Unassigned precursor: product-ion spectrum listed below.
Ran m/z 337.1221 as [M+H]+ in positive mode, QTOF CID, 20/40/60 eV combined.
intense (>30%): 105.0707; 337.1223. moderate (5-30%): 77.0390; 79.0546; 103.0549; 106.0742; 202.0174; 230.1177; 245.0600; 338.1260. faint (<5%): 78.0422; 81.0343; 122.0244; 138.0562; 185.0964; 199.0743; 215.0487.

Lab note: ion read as [M+H]+, so M = 337.1221 - 1.0073 = 336.1148 Da.
formula_candidates=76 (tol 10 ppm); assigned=C16H20N2O4S; error=+1.3 ppm; rdbe=8
Consistent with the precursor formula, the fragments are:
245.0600 C9H13N2O4S+, loss of C7H8
230.1177 C14H16NO2+, loss of C2H5NO2S
202.0174 C7H8NO4S+, loss of C9H13N
105.0707 C8H9+, loss of C8H12N2O4S
103.0549 C8H7+, loss of C8H14N2O4S
79.0546 C6H7+, loss of C10H14N2O4S
77.0390 C6H5+, loss of C10H16N2O4S; phenyl
Annotation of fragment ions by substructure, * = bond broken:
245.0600 *CN(C)C(=O)c1ccc(CNS(C)(=O)=O)o1
230.1177 *c1ccc(C(=O)N(C)Cc2ccccc2C)o1
202.0174 *C(=O)c1ccc(CNS(C)(=O)=O)o1
105.0707 *Cc1ccccc1C
The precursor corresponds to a C16H20N2O4S species with structure Cc1ccccc1CN(C)C(=O)c1ccc(CNS(C)(=O)=O)o1.
